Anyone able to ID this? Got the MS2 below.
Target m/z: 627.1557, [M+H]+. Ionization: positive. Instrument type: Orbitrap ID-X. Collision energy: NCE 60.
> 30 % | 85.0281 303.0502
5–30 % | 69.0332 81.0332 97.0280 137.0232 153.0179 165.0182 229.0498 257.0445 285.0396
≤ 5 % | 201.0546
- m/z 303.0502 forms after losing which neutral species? C12H20O10
- Can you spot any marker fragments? 153.0179 = flavonoid A-ring RDA ion (1,3A+)
- Elemental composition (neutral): C27H30O17
- rdbe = 13
- Compound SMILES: c1cc(-c2oc3cc(O)cc(O)c3c(=O)c2OC2OC(CO)C(OC3OC(CO)C(O)C(O)C3O)C(O)C2O)cc(O)c1O
- Taxa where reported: Prunus persica, Prunus dulcis, Prunus avium
